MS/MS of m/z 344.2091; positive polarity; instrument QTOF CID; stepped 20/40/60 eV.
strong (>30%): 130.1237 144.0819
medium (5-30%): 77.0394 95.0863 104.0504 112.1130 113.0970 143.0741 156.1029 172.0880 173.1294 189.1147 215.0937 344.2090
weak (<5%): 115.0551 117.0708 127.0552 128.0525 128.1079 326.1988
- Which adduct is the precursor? [M+H]+
- Determine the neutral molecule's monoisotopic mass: 343.2008
- what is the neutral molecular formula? C18H25N5O2
- What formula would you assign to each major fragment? 215.0937 C11H11N4O+, 130.1237 C7H16NO+, 104.0504 C7H6N+
- Rings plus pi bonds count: 9
- Write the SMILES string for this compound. CCC1(CO)CCCN1C(=O)NC(C)c1cn(-c2ccccc2)nn1
